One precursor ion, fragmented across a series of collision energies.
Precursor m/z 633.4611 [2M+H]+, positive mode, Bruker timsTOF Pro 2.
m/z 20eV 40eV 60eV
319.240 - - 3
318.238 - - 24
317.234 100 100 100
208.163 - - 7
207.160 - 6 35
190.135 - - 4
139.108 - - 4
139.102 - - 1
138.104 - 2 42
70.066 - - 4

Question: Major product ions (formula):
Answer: 317.234 C18H29N4O+, 207.160 C11H19N4+, 138.104 C7H12N3+
Question: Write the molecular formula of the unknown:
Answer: C18H28N4O
Question: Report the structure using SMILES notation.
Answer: O=C(C1CCCCC1)N1CCCC1c1nnc2n1CCCCC2
